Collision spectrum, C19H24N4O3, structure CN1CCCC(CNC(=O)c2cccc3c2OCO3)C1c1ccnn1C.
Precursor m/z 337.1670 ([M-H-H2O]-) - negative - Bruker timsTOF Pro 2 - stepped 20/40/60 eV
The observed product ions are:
mz[92.0385]=6
mz[93.0464]=9
mz[149.0601]=12
mz[164.0831]=100
mz[337.1687]=3
CCS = 195.0
